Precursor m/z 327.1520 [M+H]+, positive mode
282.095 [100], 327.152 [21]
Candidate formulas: C16H20F2N2O3 (+1.6 ppm), C15H25ClF2O3 (-4.0 ppm), C12H27N2O4PS (+5.5 ppm), C9H17F3N8O2 (+6.3 ppm), C9H23FN8S2 (-7.3 ppm); 43 CHNOPSFCl formulas within 10 ppm
Proposed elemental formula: C16H20F2N2O3
Write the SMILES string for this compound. CN(C)CCN(CC(=O)O)C(=O)C1CC1c1cccc(F)c1F
MS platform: Bruker timsTOF Pro 2
CE: 20 eV
Collision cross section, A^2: 172.0
